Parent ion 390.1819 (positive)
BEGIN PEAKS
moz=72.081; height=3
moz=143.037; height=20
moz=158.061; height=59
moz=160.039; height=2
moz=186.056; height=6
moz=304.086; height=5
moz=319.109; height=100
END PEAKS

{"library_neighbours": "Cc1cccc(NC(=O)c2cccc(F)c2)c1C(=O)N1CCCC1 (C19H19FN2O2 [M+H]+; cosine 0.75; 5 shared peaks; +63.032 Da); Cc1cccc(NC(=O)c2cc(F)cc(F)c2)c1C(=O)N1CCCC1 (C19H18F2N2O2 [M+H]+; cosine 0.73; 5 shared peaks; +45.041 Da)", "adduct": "[M+H]+", "neutral_mass": "389.1739", "formula": "C23H23N3O3", "fragments": "319.109 C19H15N2O3+; 186.056 C11H8NO2+; 158.061 C10H8NO+; 143.037 C9H5NO+", "smiles": "COc1nc(C(=O)Nc2cccc(C)c2C(=O)N2CCCC2)cc2ccccc12", "instrument": "Bruker timsTOF Pro 2", "collision_energy": "20/40/60 eV combined", "ccs": "195.5"}
